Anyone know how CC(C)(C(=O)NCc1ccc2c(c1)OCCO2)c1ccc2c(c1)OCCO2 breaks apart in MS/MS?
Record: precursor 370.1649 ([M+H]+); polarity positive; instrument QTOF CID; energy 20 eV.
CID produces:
big peaks [>30%]: 149.0602 [C9H9O2+]; 177.0915 [C11H13O2+]
mid-size peaks [5-30%]: 234.1128 [C13H16NO3+]; 370.1653 [C21H24NO5+]
small peaks [<5%]: 205.0858 [C12H13O3+]
